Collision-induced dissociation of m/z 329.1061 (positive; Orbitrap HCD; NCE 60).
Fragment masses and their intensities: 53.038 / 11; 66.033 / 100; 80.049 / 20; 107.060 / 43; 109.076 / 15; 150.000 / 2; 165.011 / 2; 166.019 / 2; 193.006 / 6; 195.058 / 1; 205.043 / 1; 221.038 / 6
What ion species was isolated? [M+H]+. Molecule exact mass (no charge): 328.0994. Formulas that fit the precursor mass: C16H16N4O2S (-1.7 ppm), C17H22Cl2O2 (-2.6 ppm), C9H13FN10OS (+3.0 ppm); 33 CHNOPSFCl formulas within 5 ppm. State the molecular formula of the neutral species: C16H16N4O2S. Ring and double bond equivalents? 11. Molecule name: N-(6-Ethoxy-1,3-benzothiazol-2-yl)-5,6-dimethylpyrimidine-4-carboxamide. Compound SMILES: CCOc1ccc2nc(NC(=O)c3ncnc(C)c3C)sc2c1.
